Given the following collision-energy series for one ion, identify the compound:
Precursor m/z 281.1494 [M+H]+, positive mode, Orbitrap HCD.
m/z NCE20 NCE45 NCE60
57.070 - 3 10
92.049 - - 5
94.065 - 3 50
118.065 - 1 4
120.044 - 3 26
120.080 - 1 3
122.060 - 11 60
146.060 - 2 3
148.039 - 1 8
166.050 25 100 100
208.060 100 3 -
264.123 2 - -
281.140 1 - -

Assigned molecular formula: C14H20N2O4. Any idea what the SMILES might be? c1(NC(=O)OC(C)(C)C)ccc(C(N)CC(=O)O)cc1.
